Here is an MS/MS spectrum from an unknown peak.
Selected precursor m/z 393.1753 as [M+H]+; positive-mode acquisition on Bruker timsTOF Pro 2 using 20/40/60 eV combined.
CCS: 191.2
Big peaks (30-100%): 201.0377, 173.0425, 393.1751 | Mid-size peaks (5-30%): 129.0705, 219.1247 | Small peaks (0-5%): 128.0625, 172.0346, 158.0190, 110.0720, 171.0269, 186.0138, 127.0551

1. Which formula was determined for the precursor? C22H25N4OS+
2. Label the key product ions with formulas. 219.1247 C11H15N4O+; 201.0377 C12H9OS+; 173.0425 C11H9S+; 172.0346 C11H8S+; 158.0190 C10H6S+
3. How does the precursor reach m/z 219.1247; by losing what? C11H10S
4. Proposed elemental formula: C22H24N4OS
5. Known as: N-methyl-N-{1-[3-(4-methylphenyl)thiophene-2-carbonyl]piperidin-4-yl}pyridazin-3-amine
6. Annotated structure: Cc1ccc(-c2ccsc2C(=O)N2CCC(N(C)c3cccnn3)CC2)cc1
